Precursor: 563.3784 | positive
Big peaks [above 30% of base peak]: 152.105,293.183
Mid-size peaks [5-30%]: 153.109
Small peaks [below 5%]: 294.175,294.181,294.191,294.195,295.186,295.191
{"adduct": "[2M+Na]+", "neutral_mass": "270.1943", "formula": "C14H26N2O3", "precursor_ion": "C28H52N4NaO6+", "fragments": "152.105 C7H15NNaO+", "groups": "alcohol, urea", "smiles": "O1CCCC(NC(=O)N(C)CC2(O)CCCC2)CC1", "instrument": "Bruker timsTOF Pro 2", "collision_energy": "60 eV", "ccs": "240.1"}
